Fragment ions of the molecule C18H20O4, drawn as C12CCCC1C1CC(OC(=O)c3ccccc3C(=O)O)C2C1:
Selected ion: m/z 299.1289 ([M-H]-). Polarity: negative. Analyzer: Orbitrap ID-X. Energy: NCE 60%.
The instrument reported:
> 30 %: [121.0296 [C7H5O2-]]
5–30 %: [149.0974 [C10H13O-]; 151.1131 [C10H15O-]; 81.0344 [C5H5O-]; 147.0090 [C8H3O3-]; 75.0238 [C6H3-]]
≤ 5 %: [93.0345 [C6H5O-]; 119.0502 [C8H7O-]; 177.0926 [C11H13O2-]]
